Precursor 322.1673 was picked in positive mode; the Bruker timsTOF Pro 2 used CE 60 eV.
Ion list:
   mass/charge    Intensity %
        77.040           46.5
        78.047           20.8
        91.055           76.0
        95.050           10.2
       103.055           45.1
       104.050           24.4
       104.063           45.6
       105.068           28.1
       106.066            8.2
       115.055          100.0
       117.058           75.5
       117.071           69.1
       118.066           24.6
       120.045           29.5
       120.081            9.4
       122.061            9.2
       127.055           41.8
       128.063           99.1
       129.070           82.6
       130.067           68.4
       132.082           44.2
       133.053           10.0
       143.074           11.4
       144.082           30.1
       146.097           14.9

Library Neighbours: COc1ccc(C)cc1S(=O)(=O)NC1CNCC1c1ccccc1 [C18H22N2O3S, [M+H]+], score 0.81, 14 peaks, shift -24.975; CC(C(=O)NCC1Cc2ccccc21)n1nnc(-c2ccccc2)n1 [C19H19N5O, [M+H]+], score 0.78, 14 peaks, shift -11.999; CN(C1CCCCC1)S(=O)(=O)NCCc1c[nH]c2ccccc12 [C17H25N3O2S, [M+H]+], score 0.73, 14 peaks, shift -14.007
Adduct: [M+H]+
Formula: C18H19N5O
Fragments: 130.067 C9H8N+, 129.070 C10H9+, 128.063 C10H8+, 117.071 C9H9+, 117.058 C8H7N+, 115.055 C9H7+, 91.055 C7H7+, 77.040 C6H5+
Groups: amide, primary amine, benzene ring, pyrrolidine
Smiles: NC1CN(C(=O)Cn2nnc3ccccc32)CC1c1ccccc1
